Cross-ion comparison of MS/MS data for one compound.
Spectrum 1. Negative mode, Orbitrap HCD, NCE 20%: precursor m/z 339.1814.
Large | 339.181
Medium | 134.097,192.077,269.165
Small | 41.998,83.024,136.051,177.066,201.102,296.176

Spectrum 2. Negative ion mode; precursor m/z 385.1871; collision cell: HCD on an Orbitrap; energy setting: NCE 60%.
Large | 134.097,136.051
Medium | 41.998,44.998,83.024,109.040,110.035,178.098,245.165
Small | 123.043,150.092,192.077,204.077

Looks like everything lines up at 340.1887 from 339.1814 as [M-H]-; 340.1889 from 385.1871 as [M+HCOO]- neutral.
formula: C19H24N4O2
fragments: from the [M+HCOO]- precursor, 245.165 C15H21N2O-; 178.098 C9H12N3O-; 136.051 C6H6N3O-; 134.097 C9H12N-; 41.998 CNO-
smiles: CC(C)c1cccc(NC(=O)C2CCCN(c3cn[nH]c(=O)c3)C2)c1
name: 1-(6-OXO-1,6-DIHYDROPYRIDAZIN-4-YL)-N-[3-(PROPAN-2-YL)PHENYL]PIPERIDINE-3-CARBOXAMIDE
